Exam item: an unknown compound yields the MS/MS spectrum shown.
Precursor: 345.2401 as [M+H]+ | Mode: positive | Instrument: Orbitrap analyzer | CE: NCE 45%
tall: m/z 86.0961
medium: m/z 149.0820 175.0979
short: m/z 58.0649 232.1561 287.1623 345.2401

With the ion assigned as [M+H]+, the free molecule has mass 345.2401 - 1.0073 = 344.2328.
We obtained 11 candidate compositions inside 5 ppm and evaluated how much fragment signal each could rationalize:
C10H30ClFN10 +0.2 ppm, 85%
C18H28N6O +1.1 ppm, 100%
C15H29FN6O2 -2.3 ppm, 85%
C18H36N2S2 +2.4 ppm, 85%
C16H33N4O2P -3.7 ppm, 85%
In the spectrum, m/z 175.0979 is attributed to C9H11N4+ from C18H28N6O, which C18H36N2S2 cannot reproduce.
Top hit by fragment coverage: C18H28N6O [+1.1 ppm, RDBE 8]
My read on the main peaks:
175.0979 C9H11N4+, loss of C9H18N2O
149.0820 C7H9N4+, loss of C11H20N2O
86.0961 C5H12N+, loss of C13H17N5O
58.0649 C3H8N+, loss of C15H21N5O
Structural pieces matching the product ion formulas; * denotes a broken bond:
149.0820 *Nc1ncnc2cc(C)[nH]c12
86.0961 *CN(CC)CC
Everything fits CCN(CC)CC(=O)NCC1CC(Nc2ncnc3cc(C)[nH]c23)C1, a C18H28N6O molecule.
